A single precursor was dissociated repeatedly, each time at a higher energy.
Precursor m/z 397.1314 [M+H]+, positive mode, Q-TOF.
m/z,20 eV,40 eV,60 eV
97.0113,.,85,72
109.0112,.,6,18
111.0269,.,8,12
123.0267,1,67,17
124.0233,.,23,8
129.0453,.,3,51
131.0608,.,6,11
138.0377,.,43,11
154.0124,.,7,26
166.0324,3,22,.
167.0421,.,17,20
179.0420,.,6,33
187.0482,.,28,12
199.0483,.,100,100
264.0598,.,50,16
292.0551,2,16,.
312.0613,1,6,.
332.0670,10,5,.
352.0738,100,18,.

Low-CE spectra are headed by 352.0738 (C16H13F3N3OS+); high-CE spectra are headed by 199.0483 (C9H6F3N2+).
Which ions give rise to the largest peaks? 352.0738 C16H13F3N3OS+; 292.0551 C16H10N3OS+; 199.0483 C9H6F3N2+; 187.0482 C8H6F3N2+; 179.0420 C9H5F2N2+; 167.0421 C8H5F2N2+; 166.0324 C8H8NOS+; 138.0377 C7H8NS+
So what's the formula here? C18H19F3N4OS
Deduced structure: n1c(C(F)(F)F)n(CC(=O)NCC(c2cccs2)N(C)C)c2ccccc12
